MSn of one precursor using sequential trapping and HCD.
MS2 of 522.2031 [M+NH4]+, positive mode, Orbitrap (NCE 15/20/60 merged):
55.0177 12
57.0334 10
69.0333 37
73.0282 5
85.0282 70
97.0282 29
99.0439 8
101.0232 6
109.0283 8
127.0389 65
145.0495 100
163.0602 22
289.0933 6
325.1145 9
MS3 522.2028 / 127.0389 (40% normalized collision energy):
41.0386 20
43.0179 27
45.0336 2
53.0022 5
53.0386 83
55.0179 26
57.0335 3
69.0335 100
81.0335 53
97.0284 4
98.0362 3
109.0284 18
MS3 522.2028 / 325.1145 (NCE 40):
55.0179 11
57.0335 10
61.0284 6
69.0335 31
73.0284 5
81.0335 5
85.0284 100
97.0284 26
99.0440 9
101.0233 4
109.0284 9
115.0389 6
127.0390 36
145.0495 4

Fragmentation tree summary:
C18H36NO16+, minus C12H29NO13 gives C6H7O3+
C18H36NO16+, minus C6H15NO6 gives C12H21O10+
Q: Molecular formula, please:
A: C18H32O16
Q: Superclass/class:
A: Organooxygen compounds / Carbohydrates and carbohydrate conjugates
Q: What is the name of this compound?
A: Melezitose
Q: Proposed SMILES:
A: OCC1OC(OC2C(O)C(CO)OC2(CO)OC2OC(CO)C(O)C(O)C2O)C(O)C(O)C1O
